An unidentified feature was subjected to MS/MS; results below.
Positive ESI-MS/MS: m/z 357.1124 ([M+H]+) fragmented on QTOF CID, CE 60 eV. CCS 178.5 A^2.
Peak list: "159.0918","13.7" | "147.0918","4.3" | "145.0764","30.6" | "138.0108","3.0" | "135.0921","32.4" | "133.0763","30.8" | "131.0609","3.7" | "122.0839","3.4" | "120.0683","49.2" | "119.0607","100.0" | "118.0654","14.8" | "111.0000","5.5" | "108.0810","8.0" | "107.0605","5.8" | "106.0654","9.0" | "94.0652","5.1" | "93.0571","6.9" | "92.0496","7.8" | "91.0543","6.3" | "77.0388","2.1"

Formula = C18H17ClN4O2
Smiles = CC(=O)N(C)c1ccccc1NCc1nc(-c2cccc(Cl)c2)no1
